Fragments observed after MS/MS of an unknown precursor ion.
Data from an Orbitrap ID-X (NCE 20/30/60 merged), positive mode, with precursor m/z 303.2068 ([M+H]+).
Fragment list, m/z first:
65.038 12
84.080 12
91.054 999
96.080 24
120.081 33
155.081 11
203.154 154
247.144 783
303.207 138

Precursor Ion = C18H27N2O2+
Diagnostic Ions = 91.054 = benzyl/tropylium
Formula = C18H26N2O2
Rdbe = 7
Smiles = CC(C)(C)OC(=O)N1CCC2(CN(Cc3ccccc3)C2)C1
